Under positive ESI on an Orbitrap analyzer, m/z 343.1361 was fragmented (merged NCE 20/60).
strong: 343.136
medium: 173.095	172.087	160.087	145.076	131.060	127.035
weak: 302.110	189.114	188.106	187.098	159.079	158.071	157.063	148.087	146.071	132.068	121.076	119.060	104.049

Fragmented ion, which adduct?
[M+H]+
Proposed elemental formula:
C18H16F2N4O
Structural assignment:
Cn1cc(-c2cc(CNC(=O)Cc3ccc(F)cc3F)ccn2)cn1
